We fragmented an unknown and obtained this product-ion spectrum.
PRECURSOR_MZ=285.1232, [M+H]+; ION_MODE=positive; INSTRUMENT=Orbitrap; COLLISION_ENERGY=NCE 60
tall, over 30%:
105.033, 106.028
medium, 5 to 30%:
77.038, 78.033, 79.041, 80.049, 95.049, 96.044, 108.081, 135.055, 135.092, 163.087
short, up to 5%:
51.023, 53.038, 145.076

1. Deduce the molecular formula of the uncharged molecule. C16H16N2O3
2. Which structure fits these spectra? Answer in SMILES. O=C(NCCCOC(=O)c1ccccc1)c1ccncc1
